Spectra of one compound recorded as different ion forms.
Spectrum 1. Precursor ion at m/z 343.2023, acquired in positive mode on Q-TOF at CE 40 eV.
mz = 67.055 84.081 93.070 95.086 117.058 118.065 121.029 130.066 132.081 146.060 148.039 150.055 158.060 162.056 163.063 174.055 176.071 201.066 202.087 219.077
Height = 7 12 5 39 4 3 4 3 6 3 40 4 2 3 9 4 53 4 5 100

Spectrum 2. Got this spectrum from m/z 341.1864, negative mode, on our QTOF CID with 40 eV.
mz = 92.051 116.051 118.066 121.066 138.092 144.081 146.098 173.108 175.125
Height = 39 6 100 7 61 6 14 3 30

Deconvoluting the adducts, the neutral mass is 342.1950 from 343.2023 as [M+H]+; 342.1937 from 341.1864 as [M-H]-.
- Proposed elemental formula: C20H26N2O3
- What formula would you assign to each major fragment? from the [M-H]- precursor, 175.125 C11H15N2-, 146.098 C10H12N-, 138.092 C8H12NO-, 118.066 C8H8N-, 92.051 C6H6N-
- Identify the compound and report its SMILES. O=C(O)c1cccc(NC2CCN(C(=O)C(C3CC3)C3CC3)CC2)c1
